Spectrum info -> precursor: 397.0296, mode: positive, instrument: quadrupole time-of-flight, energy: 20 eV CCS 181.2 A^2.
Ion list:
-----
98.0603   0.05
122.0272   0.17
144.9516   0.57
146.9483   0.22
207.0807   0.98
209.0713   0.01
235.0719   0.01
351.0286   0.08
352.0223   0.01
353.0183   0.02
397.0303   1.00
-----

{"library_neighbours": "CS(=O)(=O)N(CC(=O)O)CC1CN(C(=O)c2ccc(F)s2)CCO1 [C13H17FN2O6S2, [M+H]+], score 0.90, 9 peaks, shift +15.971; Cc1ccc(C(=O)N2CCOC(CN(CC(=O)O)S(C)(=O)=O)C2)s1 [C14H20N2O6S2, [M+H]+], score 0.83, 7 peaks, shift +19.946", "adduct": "[M+H]+", "neutral_mass": "396.0217", "formula": "C13H17ClN2O6S2", "smiles": "CS(=O)(=O)N(CC(=O)O)CC1CN(C(=O)c2ccc(Cl)s2)CCO1", "name": "2-(N-{[4-(5-chlorothiophene-2-carbonyl)morpholin-2-yl]methyl}methanesulfonamido)acetic acid"}
